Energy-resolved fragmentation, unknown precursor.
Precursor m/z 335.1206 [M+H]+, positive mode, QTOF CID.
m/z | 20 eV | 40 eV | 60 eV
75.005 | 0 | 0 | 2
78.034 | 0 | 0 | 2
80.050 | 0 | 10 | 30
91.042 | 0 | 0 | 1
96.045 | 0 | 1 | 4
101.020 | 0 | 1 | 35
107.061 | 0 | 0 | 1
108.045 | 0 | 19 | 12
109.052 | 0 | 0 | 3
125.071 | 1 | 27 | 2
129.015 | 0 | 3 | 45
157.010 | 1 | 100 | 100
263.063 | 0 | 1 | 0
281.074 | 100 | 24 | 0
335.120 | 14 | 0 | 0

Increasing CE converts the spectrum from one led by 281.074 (C13H11F2N2O3+) to one led by 157.010 (C7H3F2O2+).
Question: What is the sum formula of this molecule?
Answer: C17H16F2N2O3
Question: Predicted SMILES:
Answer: O=C(NCc1ccnc(OC2CCC2)c1)c1cc(F)c(O)c(F)c1
